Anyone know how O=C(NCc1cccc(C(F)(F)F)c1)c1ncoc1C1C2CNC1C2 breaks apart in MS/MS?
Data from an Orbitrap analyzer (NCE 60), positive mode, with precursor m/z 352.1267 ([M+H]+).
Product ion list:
68.049(100), 159.042(88), 152.082(15), 153.051(11), 133.045(11), 109.045(10), 79.054(9)
